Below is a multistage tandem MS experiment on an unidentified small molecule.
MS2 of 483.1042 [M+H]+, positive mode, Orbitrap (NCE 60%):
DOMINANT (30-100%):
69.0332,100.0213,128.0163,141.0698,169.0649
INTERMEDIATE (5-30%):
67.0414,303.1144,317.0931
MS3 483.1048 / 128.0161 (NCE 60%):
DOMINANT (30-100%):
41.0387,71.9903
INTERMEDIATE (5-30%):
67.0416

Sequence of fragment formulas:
C24H23N2O5S2+, minus C19H17NO4S gives C5H6NOS+
1. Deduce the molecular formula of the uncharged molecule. C24H22N2O5S2
2. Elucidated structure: c1cccc(C=C(C)C=C2SC(=S)N(CCCC(=O)Nc3ccc(C(=O)O)c(O)c3)C2=O)c1
